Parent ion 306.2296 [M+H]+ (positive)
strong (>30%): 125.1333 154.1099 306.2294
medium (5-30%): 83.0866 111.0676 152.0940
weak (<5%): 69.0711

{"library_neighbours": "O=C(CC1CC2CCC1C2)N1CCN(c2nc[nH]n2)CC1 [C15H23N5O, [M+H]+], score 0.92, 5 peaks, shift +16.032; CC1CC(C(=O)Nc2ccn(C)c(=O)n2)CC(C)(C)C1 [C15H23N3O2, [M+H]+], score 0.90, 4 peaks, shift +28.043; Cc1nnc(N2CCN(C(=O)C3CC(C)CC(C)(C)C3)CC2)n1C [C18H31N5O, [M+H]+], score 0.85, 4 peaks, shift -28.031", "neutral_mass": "305.2216", "candidate_formulas": "C16H27N5O (+2.5 ppm), C14H32N3O2P (-2.9 ppm), C15H32ClN3O (-3.5 ppm), C16H35NS2 (+4.0 ppm), C13H31N5OS (-8.5 ppm); 7 CHNOPSFCl formulas within 10 ppm", "formula": "C16H27N5O", "fragments": "154.1099 C6H12N5+; 152.0940 C6H10N5+; 125.1333 C9H17+; 111.0676 C4H7N4+; 83.0866 C6H11+", "groups": "amide, piperazine", "smiles": "CC1CC(C(=O)N2CCN(c3nc[nH]n3)CC2)CC(C)(C)C1", "instrument": "Bruker timsTOF Pro 2", "collision_energy": "stepped 20/40/60 eV", "ccs": "178.6"}
